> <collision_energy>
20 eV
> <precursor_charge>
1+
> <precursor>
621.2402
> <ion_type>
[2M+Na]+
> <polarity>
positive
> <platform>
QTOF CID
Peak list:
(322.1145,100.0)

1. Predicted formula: C14H16F3N3O
